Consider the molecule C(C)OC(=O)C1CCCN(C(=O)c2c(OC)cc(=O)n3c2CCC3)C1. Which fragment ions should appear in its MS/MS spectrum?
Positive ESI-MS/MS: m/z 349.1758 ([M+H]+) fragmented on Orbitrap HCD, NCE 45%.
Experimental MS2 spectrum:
high:
192.0655
mid:
112.0756	158.1175	321.1445	349.1753
low:
84.0807	108.0807	130.0862
